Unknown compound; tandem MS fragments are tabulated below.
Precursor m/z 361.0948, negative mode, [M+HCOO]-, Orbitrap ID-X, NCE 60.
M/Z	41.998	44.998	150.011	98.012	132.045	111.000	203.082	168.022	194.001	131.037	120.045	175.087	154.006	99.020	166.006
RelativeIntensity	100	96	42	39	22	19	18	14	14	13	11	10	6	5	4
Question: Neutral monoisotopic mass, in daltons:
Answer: 316.0979
Question: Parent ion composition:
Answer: C18H18ClN2O4-
Question: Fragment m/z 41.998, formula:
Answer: CNO-
Question: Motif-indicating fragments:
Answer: 41.998 = cyanate
Question: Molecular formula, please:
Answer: C17H17ClN2O2
Question: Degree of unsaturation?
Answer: 10
Question: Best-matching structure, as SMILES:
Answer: CC(NC(=O)CNC(=O)c1cccc(Cl)c1)c1ccccc1
